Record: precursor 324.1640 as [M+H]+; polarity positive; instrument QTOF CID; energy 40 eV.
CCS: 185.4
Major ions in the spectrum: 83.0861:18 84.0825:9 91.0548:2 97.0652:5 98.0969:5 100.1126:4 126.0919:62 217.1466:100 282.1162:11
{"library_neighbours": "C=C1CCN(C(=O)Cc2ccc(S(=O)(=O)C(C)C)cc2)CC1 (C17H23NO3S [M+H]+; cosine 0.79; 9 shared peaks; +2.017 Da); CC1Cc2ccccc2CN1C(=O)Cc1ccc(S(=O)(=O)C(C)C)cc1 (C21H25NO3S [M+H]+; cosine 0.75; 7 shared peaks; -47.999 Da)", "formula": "C17H25NO3S", "groups": "amide; sulfone; benzene ring; pyrrolidine", "smiles": "CC(C)S(=O)(=O)c1ccc(CC(=O)N2CCC(C)(C)C2)cc1"}
